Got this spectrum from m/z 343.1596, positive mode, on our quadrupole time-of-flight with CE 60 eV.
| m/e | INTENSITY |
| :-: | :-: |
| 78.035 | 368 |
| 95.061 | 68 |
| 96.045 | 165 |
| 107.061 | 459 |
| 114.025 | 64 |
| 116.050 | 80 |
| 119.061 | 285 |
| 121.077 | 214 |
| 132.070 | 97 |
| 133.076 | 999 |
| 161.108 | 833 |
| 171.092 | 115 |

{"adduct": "[M+H]+", "candidate_formulas": "C18H22N4OS (+2.6 ppm), C17H24ClFN2O2 (+3.8 ppm), C12H27N2O7P (-9.5 ppm); 54 CHNOPSFCl formulas within 10 ppm", "formula": "C18H22N4OS", "fragments": "171.092 C11H11N2+, 161.108 C10H13N2+, 133.076 C8H9N2+, 121.077 C7H9N2+, 119.061 C7H7N2+, 107.061 C6H7N2+, 96.045 C5H6NO+, 78.035 C5H4N+", "smiles": "Cc1csc(N(C(=O)C2CCCN(c3ccccn3)C2)C2CC2)n1"}
